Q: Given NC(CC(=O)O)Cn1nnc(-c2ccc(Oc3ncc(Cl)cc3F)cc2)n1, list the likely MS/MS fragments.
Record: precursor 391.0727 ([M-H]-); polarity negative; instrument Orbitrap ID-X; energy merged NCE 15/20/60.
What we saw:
pic 145.981 / 99 [C5H2ClFNO-]; pic 262.018 / 23; pic 290.024 / 100
